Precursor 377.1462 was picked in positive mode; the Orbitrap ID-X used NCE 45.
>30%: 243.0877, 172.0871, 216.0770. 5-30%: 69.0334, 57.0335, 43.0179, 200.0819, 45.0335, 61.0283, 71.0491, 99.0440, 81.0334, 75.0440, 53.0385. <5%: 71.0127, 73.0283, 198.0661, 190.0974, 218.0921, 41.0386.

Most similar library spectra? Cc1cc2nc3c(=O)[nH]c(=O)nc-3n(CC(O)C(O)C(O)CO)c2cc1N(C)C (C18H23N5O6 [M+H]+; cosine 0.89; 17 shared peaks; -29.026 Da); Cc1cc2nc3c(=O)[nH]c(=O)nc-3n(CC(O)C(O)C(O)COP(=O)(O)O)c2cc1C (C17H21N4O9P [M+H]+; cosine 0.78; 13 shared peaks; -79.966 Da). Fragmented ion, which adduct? [M+H]+. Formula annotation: C17H20N4O6. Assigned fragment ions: 243.0877 C12H11N4O2+; 99.0440 C5H7O2+; 71.0491 C4H7O+; 69.0334 C4H5O+; 61.0283 C2H5O2+; 57.0335 C3H5O+; 45.0335 C2H5O+; 43.0179 C2H3O+. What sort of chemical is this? Organoheterocyclic compounds > Pteridines and derivatives > Alloxazines and isoalloxazines. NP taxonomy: Alkaloids; Pseudoalkaloids; pteridine alkaloids. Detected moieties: alcohol, benzene ring, pyrimidine. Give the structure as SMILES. C(O)(C(O)CO)C(O)Cn1c2nc(=O)[nH]c(=O)c-2nc2cc(C)c(C)cc21. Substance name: riboflavin. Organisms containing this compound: Eremothecium gossypii, Homo sapiens and 5 more.
